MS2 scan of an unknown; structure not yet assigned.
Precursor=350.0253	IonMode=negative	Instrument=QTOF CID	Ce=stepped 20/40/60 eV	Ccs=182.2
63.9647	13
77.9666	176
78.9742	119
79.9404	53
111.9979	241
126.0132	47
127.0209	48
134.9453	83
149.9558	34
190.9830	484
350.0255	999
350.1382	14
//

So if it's [M-H]-, the molecule itself is 350.0253 + 1.0073 = 351.0326 Da.
Elemental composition C12H12F3N3O2S2 (+0.8 ppm, RDBE 7), picked from 119 formulas within 10 ppm.
The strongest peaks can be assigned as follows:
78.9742 HNO2S-, loss of C12H10F3N2S
77.9666 NO2S-, loss of C12H11F3N2S
Substructure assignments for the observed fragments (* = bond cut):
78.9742 *S(N)(=O)=O
77.9666 *S(N)(=O)=O
Confirmed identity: 2-[methyl({[4-(trifluoromethyl)phenyl]methyl})amino]-1,3-thiazole-5-sulfonamide, C12H12F3N3O2S2, CN(Cc1ccc(C(F)(F)F)cc1)c1ncc(S(N)(=O)=O)s1
Some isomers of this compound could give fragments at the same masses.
